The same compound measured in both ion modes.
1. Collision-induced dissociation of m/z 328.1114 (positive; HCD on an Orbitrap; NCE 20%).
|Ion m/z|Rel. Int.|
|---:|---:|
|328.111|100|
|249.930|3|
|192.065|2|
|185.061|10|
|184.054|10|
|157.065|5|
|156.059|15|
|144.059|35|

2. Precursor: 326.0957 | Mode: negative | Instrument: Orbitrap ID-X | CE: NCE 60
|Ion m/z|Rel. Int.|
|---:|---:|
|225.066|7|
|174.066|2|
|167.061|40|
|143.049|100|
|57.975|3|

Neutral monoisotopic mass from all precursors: 327.1041 from 328.1114 as [M+H]+, 327.1030 from 326.0957 as [M-H]-.
1. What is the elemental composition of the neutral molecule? C17H17N3O2S
2. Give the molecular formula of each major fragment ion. from the [M-H]- precursor, 143.049 C10H7O-
3. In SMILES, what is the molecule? CC(C)c1nnc(NC(=O)COc2ccc3ccccc3c2)s1
